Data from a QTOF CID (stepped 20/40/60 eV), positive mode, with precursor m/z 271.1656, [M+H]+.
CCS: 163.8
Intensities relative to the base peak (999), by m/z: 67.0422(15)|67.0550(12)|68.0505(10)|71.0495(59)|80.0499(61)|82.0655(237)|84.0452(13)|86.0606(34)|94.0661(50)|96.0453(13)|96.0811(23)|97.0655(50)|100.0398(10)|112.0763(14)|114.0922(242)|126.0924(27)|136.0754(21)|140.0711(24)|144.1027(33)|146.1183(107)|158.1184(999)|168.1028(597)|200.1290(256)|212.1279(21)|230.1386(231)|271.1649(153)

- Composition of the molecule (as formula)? C13H22N2O4
- Which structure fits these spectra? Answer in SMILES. COCC1CC(OC)CN1C(=O)C1CN(C(C)=O)C1
